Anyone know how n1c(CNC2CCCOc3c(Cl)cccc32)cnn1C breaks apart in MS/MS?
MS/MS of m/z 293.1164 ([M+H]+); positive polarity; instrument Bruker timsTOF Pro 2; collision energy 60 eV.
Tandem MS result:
131.0501	100	C9H7O+
145.0658	79	C10H9O+
125.0161	59	C7H6Cl+
146.0732	44
115.0551	42	C9H7+
141.0112	41	C7H6ClO+
117.0708	36	C9H9+
127.0551	29	C10H7+
91.0555	18	C7H7+
116.0624	14	C9H8+
77.0399	14	C6H5+
103.0552	13	C8H7+
